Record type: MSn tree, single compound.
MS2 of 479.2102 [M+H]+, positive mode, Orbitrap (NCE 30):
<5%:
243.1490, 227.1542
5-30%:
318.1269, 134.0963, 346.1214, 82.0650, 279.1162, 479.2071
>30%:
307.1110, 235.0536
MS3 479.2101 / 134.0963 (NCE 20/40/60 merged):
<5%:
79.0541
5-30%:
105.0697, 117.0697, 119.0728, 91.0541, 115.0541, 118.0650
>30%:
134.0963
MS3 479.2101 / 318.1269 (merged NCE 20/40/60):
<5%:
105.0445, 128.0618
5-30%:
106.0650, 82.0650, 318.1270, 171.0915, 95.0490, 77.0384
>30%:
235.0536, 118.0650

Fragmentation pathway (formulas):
C26H31N4O3S+, minus C17H19N3O3S gives C9H12N+
C26H31N4O3S+, minus C10H11NO gives C16H20N3O2S+
1. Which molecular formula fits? C26H30N4O3S
2. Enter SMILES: Cc1nn(-c2ccccc2)c(C)c1S(=O)(=O)N1CCC(C(=O)N2CCc3ccccc3C2)CC1
3. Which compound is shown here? 2-{1-[(3,5-DIMETHYL-1-PHENYL-1H-PYRAZOL-4-YL)SULFONYL]PIPERIDINE-4-CARBONYL}-1,2,3,4-TETRAHYDROISOQUINOLINE
